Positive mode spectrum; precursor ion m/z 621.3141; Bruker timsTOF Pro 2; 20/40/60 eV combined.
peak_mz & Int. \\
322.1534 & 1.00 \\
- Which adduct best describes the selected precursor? [2M+Na]+
- What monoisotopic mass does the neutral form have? 299.1634
- Assigned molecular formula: C17H21N3O2
- Product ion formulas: 322.1534 C17H21N3NaO2+
